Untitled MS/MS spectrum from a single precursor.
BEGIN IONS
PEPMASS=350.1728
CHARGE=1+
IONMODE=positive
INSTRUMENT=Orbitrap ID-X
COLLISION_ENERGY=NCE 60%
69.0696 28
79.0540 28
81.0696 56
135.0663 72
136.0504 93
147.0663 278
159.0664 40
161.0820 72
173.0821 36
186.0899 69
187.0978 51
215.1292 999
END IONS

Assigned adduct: [M+H]+. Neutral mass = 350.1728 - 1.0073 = 349.1655 Da.
Accurate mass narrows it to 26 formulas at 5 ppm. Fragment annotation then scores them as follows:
C18H19N7O +1.2 ppm, 100%
C15H20FN7O2 -2.1 ppm, 100%
C17H23F4NO2 -2.8 ppm, 72%
C16H24N5O2P -3.5 ppm, 100%
C17H24ClN5O -4.1 ppm, 100%
Coverage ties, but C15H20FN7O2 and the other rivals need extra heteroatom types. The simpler C18H19N7O is right (+1.2 ppm; RDBE 13).
How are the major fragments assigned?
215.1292 C12H15N4+, loss of C6H5N3O
161.0820 C8H9N4+, loss of C10H11N3O
147.0663 C7H7N4+, loss of C11H13N3O
136.0504 C6H6N3O+, loss of C12H14N4
135.0663 C6H7N4+, loss of C12H13N3O
Fragment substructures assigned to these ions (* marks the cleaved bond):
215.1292 *CC1CCN(c2ccn3nccc3n2)CC1
136.0504 *Oc1ccc2nccn2n1
135.0663 *N(*)c1ccn2nccc2n1
Identified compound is 4-({imidazo[1,2-b]pyridazin-6-yloxy}methyl)-1-{pyrazolo[1,5-a]pyrimidin-5-yl}piperidine; C18H19N7O; c1cn2nc(OCC3CCN(c4ccn5nccc5n4)CC3)ccc2n1
